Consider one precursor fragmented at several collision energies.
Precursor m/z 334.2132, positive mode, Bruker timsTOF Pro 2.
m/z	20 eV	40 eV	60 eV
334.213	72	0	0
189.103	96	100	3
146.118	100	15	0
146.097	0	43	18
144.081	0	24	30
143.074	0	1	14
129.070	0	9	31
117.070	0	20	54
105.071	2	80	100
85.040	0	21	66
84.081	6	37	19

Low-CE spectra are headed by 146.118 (C7H16NO2+); high-CE spectra are headed by 105.071 (C8H9+).
- PRECURSOR_TYPE: [M+H]+
- Elemental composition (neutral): C18H27N3O3
- Enter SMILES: O=C(NCC1Cc2ccccc2CN1)N1CCC(OCCO)CC1
- What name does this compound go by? 4-(2-hydroxyethoxy)-N-[(1,2,3,4-tetrahydroisoquinolin-3-yl)methyl]piperidine-1-carboxamide
